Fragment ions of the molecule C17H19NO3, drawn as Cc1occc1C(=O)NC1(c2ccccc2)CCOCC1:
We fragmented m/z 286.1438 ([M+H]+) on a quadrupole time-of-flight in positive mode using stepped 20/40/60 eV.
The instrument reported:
91.055	72
103.054	33
105.070	24
109.029	53
126.055	100
131.086	46
143.086	29
161.097	86
Collision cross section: 163.5
